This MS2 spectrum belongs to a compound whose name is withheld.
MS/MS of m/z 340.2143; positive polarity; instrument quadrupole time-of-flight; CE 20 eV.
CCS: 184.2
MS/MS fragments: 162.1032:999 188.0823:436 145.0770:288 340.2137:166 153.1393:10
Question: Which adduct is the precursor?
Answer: [M+H]+
Question: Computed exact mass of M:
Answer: 339.2059
Question: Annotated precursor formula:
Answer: C19H26N5O+
Question: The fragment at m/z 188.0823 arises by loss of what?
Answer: C9H16N2
Question: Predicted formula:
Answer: C19H25N5O
Question: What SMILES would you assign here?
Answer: Cc1cccc2nc(CNC(=O)NC(C)CCc3cccn3C)cn12
